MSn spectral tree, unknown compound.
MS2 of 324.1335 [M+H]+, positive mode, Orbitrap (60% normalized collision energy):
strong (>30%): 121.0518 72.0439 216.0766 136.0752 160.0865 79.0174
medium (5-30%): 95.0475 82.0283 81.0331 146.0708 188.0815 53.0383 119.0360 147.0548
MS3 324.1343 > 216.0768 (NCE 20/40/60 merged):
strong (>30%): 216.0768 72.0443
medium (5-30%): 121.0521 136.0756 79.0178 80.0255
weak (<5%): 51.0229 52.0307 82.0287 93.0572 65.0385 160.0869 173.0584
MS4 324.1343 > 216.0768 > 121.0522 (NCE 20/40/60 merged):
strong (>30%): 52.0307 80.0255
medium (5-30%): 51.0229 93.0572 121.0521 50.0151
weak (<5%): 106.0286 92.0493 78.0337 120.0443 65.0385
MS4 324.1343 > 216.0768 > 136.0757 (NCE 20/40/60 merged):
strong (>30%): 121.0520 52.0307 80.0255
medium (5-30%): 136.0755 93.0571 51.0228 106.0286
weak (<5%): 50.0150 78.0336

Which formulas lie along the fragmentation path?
C18H18N3O3+ -(C7H8O)-> C11H10N3O2+
Neutral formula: C18H17N3O3
Predicted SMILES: Cc1ccccc1OCc1ccc(-c2nc(C#N)c(N(C)C)o2)o1
